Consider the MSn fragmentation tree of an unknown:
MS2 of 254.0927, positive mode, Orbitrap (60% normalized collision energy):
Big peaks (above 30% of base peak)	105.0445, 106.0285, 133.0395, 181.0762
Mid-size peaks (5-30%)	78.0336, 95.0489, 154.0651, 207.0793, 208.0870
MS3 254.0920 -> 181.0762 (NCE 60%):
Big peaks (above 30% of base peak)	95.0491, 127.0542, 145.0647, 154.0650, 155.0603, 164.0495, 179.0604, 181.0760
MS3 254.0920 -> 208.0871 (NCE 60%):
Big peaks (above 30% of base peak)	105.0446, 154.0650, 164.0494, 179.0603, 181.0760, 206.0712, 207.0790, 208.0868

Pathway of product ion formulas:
C14H12N3O2+ -(CH2O2)-> C13H10N3+
1. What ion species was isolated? [M+H]+
2. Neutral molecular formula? C14H11N3O2
3. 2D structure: c1ccccc1-n1cc(-c2c[nH]cc2C(=O)O)cn1
4. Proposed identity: 4-(1-phenyl-1H-pyrazol-4-yl)-1H-pyrrole-3-carboxylic acid
